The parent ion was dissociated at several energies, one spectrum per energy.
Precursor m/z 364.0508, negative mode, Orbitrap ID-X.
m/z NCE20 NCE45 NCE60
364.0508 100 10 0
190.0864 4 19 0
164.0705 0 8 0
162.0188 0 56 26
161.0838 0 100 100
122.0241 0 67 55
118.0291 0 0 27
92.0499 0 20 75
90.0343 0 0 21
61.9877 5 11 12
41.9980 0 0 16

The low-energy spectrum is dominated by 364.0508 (C18H16Cl2NO3-), the high-energy spectrum by 161.0838 (C10H11NO-).
adduct: [M-H]-
fragments: 190.0864 C11H12NO2-; 162.0188 C8H4NO3-; 161.0838 C10H11NO-; 118.0291 C7H4NO-; 92.0499 C6H6N-; 90.0343 C6H4N-; 41.9980 CNO-
formula: C18H17Cl2NO3
smiles: CC(C)C(=O)Nc1cccc(C(=O)OCc2ccc(Cl)c(Cl)c2)c1
